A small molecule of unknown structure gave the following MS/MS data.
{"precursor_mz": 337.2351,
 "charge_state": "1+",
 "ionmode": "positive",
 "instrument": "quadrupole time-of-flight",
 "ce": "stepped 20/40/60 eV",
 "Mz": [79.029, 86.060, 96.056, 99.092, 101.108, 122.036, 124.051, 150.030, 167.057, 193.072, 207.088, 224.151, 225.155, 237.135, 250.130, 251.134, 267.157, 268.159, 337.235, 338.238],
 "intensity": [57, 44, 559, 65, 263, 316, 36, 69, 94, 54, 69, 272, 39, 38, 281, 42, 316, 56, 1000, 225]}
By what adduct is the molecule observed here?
[M+H]+
Which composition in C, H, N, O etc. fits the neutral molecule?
C16H28N6O2
SMILES:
CCC(CC)NC(=O)Nc1ccn(CC(=O)N2CCN(C)CC2)n1
What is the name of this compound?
1-{1-[2-(4-methylpiperazin-1-yl)-2-oxoethyl]-1H-pyrazol-3-yl}-3-(pentan-3-yl)urea
